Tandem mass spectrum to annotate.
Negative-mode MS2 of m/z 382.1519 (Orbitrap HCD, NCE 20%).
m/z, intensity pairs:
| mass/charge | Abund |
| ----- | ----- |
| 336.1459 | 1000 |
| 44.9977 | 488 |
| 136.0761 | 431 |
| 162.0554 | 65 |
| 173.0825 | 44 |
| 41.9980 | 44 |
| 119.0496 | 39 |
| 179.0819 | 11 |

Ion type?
[M+HCOO]-
Formula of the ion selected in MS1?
C19H20N5O4-
Formula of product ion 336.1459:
C18H18N5O2-
Substructure-indicative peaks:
41.9980 = cyanate
Identify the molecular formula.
C18H19N5O2
Double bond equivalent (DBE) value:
12
Structural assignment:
O=C(NCCc1ccc(O)cc1)Nc1ccn(Cc2ccccn2)n1
